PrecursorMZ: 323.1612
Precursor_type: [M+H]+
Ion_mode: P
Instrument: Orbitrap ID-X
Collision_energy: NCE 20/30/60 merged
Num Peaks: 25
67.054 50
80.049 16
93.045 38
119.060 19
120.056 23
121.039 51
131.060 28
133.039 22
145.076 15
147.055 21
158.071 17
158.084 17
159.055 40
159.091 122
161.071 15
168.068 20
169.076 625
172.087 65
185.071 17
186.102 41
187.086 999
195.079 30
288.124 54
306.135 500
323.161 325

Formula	C17H18N6O
Smiles	NC(=O)c1cnccc1N1CCC(c2nnc3ccccn23)CC1
